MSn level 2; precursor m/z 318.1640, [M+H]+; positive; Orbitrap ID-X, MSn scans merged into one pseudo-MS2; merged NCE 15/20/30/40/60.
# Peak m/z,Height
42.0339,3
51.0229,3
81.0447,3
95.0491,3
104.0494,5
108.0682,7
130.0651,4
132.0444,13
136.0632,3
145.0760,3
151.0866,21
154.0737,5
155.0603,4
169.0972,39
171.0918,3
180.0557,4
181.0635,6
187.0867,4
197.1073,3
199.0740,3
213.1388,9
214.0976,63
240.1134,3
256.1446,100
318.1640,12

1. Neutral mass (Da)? 317.1562
2. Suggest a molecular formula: C17H23N3OS
3. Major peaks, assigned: 256.1446 C15H18N3O+, 214.0976 C12H12N3O+, 181.0635 C11H7N3+, 180.0557 C11H6N3+, 151.0866 C8H11N2O+, 132.0444 C8H6NO+, 108.0682 C6H8N2+, 104.0494 C7H6N+
4. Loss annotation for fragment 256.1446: C2H6S
5. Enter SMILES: CCSCc1cccc(NC(=O)c2cc(C(C)C)n(C)n2)c1
